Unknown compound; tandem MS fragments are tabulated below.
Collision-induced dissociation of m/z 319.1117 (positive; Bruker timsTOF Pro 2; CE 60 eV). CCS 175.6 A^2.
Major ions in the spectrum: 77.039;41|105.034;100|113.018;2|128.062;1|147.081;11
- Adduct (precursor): [M+H]+
- Theoretical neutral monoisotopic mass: 318.1038
- What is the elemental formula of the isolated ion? C16H19N2O3S+
- Top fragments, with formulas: 147.081 C10H11O+, 105.034 C7H5O+, 77.039 C6H5+
- Formula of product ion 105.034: C7H5O+
- What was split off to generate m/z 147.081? C6H8N2O2S
- Hallmark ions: 77.039 = phenyl
- Chemical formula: C16H18N2O3S
- What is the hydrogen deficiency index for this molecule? 9
- Which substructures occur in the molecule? amide; methoxy; benzene ring; thiazole
- Annotation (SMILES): COCc1csc(NC(=O)C2(c3ccccc3)CCCO2)n1
